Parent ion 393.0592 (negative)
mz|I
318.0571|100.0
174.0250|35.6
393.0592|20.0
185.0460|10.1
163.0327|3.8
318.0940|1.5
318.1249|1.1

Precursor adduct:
[M-H]-
Determine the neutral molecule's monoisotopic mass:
394.0671
Formula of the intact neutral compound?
C18H14N6OS2
Substructures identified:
amide; thioether; benzene ring; thiazole
What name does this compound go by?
4-[5-(methylsulfanyl)-1H-tetrazol-1-yl]-N-(4-phenyl-1,3-thiazol-2-yl)benzamide
Give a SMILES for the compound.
CSc1nnnn1-c1ccc(C(=O)Nc2nc(-c3ccccc3)cs2)cc1
Which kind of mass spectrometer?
Orbitrap ID-X
CE:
20% (normalized)
